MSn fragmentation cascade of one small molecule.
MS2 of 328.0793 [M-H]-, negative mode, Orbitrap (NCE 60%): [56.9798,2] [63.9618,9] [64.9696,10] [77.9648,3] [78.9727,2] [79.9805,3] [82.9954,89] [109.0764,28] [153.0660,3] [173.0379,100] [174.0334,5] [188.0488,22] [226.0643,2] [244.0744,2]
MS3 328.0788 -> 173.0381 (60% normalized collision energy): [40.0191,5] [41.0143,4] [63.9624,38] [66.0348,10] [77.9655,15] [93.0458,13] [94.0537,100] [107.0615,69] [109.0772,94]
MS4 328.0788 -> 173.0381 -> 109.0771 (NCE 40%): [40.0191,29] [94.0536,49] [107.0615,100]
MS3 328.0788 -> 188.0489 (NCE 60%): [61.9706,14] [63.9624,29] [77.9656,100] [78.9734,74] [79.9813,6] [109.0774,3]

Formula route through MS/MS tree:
C13H18N3O3S2- -(C7H9NOS)-> C6H9N2O2S- -(O2S)-> C6H9N2-
C13H18N3O3S2- -(C7H8OS)-> C6H10N3O2S-
Suggest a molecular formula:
C13H19N3O3S2
SMILES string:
Cc1nn(C)c(C)c1S(=O)(=O)NCC(C)(O)c1cccs1
